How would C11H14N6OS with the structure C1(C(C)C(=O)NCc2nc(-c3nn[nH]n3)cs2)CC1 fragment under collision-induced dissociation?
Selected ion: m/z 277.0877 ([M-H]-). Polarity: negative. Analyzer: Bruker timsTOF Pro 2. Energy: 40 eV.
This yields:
S over 30% at m/z 68.981 [C3HS-] 124.010 [C5H4N2S-] 125.018 [C5H5N2S-].
M 5 to 30% at m/z 83.992 [C3H2NS-] 97.000 [C4H3NS-] 98.007 [C4H4NS-] 112.076 [C6H10NO-] 130.066 152.005 [C4H2N5S-] 163.088 168.048 249.081.
